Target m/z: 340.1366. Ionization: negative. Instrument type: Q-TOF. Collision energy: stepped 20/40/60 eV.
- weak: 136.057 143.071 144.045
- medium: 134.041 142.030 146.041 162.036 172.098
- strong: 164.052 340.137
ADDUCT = [M-H]-
NEUTRAL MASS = 341.1439
FORMULA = C17H21F2NO4
FRAGMENTS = 172.098 C8H14NO3-, 164.052 C9H7FNO-, 162.036 C9H5FNO-, 142.030 C9H4NO-, 134.041 C8H5FN-
SMILES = O=C(CCc1cccc(F)c1F)NCC(C(=O)O)C1CCOCC1
